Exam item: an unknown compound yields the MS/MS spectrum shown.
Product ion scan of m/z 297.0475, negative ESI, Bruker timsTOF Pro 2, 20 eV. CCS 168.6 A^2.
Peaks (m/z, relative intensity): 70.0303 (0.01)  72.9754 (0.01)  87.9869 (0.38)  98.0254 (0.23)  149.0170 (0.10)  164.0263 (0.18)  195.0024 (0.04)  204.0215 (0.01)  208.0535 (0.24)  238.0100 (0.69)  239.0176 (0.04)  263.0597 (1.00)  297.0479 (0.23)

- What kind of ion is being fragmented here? [M-H]-
- Peak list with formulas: 238.0100 C11H9ClNOS-, 208.0535 C11H11ClNO-, 164.0263 C9H7ClN-, 149.0170 C9H6Cl-, 87.9869 C2H2NOS-
- Write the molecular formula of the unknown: C13H15ClN2O2S
- Unsaturation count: 7
- List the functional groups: amide, thioether, benzene ring, aryl chloride
- Assigned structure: NC(=O)CSCC(=O)NC1CCc2cc(Cl)ccc21
- What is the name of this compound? 2-({[(5-chloro-2,3-dihydro-1H-inden-1-yl)carbamoyl]methyl}sulfanyl)acetamide
